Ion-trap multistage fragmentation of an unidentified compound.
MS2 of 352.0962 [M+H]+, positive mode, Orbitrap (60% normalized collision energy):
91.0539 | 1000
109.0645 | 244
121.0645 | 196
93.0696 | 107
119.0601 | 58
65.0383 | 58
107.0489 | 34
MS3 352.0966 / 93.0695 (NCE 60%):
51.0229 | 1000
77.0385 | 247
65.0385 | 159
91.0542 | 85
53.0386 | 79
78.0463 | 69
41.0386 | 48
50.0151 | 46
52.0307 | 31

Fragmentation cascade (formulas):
C15H18N3O5S+, minus C8H9N3O5S gives C7H9+
Q: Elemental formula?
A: C15H17N3O5S
Q: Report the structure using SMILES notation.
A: COc1ccccc1CN(C1CC1)S(=O)(=O)c1[nH]ncc1C(=O)O
